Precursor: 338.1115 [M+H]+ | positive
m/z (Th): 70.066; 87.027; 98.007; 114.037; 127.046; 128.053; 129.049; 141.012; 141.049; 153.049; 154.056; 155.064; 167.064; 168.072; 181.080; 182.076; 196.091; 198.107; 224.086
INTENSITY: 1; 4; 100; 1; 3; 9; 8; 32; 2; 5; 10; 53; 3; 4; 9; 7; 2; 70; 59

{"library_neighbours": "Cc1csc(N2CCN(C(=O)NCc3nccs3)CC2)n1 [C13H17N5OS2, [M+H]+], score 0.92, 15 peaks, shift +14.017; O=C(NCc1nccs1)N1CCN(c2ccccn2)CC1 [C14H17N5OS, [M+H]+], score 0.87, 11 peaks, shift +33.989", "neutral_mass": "337.1031", "formula": "C14H19N5OS2", "fragments": "224.086 C10H14N3OS+, 198.107 C9H16N3S+, 98.007 C4H4NS+", "rdbe": "8", "groups": "urea; piperazine; thiazole", "smiles": "Cc1sc(N2CCN(C(=O)NCc3nccs3)CC2)nc1C", "instrument": "Bruker timsTOF Pro 2", "collision_energy": "40 eV", "ccs": "168.1"}
